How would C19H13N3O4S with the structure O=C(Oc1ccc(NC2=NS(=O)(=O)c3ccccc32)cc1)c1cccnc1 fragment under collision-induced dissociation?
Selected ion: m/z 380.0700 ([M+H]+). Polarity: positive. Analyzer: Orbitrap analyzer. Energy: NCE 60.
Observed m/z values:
- ABUNDANT: 78.034 [C5H4N+] 106.029 [C6H4NO+]
- LESS ABUNDANT: 79.042 [C5H5N+] 96.044 [C5H6NO+]
- LOW ABUNDANCE: 51.023
